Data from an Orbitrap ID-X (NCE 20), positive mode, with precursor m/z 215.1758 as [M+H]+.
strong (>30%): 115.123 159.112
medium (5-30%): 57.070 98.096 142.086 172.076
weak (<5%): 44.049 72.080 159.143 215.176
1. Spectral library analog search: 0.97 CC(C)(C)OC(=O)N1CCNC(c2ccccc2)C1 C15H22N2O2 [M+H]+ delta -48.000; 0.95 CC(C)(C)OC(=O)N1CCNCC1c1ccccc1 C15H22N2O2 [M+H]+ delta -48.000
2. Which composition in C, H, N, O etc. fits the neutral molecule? C11H22N2O2
3. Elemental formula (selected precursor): C11H23N2O2+
4. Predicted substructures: secondary amine, carbamate, piperazine
5. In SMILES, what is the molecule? C1CNC(C)(C)CN1C(=O)OC(C)(C)C
